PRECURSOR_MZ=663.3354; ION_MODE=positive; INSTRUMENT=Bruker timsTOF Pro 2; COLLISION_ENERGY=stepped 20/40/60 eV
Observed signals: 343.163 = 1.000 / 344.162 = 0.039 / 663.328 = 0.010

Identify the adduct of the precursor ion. [2M+Na]+. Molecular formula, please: C17H24N2O4.
